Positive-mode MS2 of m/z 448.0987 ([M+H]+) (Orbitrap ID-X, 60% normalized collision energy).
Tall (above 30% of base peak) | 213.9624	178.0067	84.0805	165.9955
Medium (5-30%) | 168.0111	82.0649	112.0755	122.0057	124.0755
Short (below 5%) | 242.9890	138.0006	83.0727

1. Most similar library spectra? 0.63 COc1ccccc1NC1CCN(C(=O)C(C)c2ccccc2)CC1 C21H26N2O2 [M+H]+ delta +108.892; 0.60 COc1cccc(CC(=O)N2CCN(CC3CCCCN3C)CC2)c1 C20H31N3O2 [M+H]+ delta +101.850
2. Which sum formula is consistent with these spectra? C20H21N3O5S2
3. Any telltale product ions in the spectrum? 84.0805 = tetrahydropyridinium (piperidine type)
4. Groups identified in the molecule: amide; methoxy; sulfonamide; benzene ring; piperidine; thiazole
5. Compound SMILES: COc1cccc(NC(=O)C2CCN(S(=O)(=O)c3ccc4[nH]c(=O)sc4c3)CC2)c1
